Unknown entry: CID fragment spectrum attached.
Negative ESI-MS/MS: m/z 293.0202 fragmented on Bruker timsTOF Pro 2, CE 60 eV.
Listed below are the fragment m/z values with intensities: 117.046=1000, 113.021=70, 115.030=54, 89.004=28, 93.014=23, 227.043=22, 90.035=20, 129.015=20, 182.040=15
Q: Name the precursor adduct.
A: [M-H]-
Q: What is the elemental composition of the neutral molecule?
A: C13H8F2N2O2S
Q: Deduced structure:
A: c1cccc(NS(=O)(=O)c2ccc(F)c(F)c2)c1C#N
